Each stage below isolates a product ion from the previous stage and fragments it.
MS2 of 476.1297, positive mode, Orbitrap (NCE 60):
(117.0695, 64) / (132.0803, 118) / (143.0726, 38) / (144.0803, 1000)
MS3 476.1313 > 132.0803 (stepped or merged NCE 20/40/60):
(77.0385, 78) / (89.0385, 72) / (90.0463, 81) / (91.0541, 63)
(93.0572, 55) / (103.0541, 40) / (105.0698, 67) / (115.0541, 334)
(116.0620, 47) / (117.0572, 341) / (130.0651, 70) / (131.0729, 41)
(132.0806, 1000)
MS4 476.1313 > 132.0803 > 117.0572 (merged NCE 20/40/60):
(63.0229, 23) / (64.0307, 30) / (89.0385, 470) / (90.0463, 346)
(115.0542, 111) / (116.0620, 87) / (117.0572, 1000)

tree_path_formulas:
C22H26N3O5S2+ -(C13H16N2O5S2)-> C9H10N+ -(CH3)-> C8H7N+
Q: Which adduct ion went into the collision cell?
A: [M+H]+
Q: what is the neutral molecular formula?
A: C22H25N3O5S2
Q: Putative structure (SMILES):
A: c12ccccc1[nH]cc2CCNC1CS(=O)(=O)CC1S(=O)(=O)c1ccc(NC(C)=O)cc1
